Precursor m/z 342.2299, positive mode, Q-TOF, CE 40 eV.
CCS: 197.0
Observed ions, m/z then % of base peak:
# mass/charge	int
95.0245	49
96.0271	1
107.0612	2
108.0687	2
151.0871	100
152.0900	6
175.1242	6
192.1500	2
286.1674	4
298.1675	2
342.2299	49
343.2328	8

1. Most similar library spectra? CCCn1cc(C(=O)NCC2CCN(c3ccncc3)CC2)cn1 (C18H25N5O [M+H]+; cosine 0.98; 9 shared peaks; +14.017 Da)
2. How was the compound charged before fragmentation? [M+H]+
3. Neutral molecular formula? C19H27N5O
4. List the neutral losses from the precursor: C4H8 (butene) to 286.1674
5. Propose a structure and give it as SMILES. CC(C)Cn1cc(C(=O)NCC2CCN(c3ccncc3)CC2)cn1
6. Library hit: 1-(2-methylpropyl)-N-{[1-(pyridin-4-yl)piperidin-4-yl]methyl}-1H-pyrazole-4-carboxamide
